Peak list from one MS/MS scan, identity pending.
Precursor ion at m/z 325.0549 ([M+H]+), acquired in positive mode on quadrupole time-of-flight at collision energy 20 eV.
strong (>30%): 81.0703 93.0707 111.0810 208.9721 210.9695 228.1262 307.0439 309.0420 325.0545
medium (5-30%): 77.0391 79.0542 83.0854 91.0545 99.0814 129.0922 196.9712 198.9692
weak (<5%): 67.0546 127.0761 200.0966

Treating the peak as [M+H]+ leaves a neutral of 325.0549 - 1.0073 = 324.0476 Da.
Elemental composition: C14H17BrN2O2, +0.9 ppm, RDBE 7.
Here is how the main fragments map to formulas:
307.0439 C14H16BrN2O+, loss of water (H2O)
228.1262 C14H16N2O+, loss of BrH2O
208.9721 C8H6BrN2+, loss of C6H12O2
111.0810 C7H11O+, loss of C7H7BrN2O
93.0707 C7H9+, loss of C7H9BrN2O2
Structure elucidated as N#Cc1cc(Br)ccc1NCC1(CCO)CCOC1; its formula is C14H17BrN2O2.
The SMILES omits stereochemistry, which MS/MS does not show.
